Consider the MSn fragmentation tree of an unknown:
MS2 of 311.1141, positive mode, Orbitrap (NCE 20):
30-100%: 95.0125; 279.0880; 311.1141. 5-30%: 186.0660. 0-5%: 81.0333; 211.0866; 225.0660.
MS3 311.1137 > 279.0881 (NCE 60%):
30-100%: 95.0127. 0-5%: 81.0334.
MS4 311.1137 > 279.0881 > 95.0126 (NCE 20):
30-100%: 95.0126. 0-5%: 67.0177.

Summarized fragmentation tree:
C16H15N4O3+ -(CH4O)-> C15H11N4O2+
What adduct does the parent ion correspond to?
[M+H]+
What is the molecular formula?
C16H14N4O3
Structure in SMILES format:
COCc1nc2ccccc2n1Cc1noc(-c2ccco2)n1
